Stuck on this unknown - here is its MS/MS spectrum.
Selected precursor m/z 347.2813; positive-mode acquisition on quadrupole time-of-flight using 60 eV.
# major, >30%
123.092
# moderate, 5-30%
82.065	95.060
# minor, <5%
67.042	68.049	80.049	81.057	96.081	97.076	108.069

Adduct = [M+H]+
Formula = C20H34N4O
Smiles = CCc1nn(C)cc1CN1CCC(NC(=O)CC2CCCCC2)CC1
Name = 2-cyclohexyl-N-{1-[(3-ethyl-1-methyl-1H-pyrazol-4-yl)methyl]piperidin-4-yl}acetamide
